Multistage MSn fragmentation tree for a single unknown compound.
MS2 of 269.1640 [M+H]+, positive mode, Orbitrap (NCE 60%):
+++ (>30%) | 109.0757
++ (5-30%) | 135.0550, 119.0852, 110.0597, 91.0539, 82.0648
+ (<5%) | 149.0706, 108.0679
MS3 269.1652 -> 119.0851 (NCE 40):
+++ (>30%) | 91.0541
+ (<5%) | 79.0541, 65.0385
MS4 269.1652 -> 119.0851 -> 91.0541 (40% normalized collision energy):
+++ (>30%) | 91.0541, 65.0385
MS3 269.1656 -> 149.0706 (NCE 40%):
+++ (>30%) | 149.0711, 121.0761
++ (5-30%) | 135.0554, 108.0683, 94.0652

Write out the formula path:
C17H21N2O+ -(C8H10N2O)-> C9H11+ -(C2H4)-> C7H7+
C17H21N2O+ -(C9H12)-> C8H9N2O+
What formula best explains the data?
C17H20N2O
2D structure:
Cc1ccncc1NC(=O)CC(C)(C)c1ccccc1
